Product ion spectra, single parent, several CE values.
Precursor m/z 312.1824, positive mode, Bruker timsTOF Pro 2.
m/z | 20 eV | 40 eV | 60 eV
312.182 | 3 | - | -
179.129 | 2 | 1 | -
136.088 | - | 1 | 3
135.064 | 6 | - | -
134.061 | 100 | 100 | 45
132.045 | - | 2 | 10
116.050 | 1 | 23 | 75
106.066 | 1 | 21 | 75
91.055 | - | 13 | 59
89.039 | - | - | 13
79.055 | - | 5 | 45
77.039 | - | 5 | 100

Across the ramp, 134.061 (C8H8NO+) is the base peak at the low end and 77.039 (C6H5+) at the high end.
ADDUCT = [M+H]+
FRAGMENTS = 134.061 C8H8NO+, 116.050 C8H6N+, 106.066 C7H8N+, 91.055 C7H7+, 89.039 C7H5+, 79.055 C6H7+, 77.039 C6H5+
FORMULA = C17H21N5O
SMILES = CNc1ccccc1C(=O)N1CCN(c2nccnc2C)CC1
